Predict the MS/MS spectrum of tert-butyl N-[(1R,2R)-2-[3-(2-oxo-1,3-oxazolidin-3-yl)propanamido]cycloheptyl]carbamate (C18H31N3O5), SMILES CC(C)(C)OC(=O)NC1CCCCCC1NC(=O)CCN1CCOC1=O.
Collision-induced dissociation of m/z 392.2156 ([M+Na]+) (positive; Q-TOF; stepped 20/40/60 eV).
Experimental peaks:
-----
164.032/5
274.153/3
292.164/100
336.154/50
392.217/88
-----
